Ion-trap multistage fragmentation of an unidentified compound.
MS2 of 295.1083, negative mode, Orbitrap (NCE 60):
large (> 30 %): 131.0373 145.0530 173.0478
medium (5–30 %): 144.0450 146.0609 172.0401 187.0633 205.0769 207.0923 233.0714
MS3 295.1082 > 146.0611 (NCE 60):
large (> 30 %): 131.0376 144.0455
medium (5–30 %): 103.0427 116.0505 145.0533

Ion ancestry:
C17H15N2O3- -(C8H7NO2)-> C9H8NO-
Ion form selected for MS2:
[M-H]-
Neutral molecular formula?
C17H16N2O3
Which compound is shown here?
OXFBD04
Candidate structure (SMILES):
Cc1noc(C)c1-c1cc(O)cc(C(O)c2cccnc2)c1
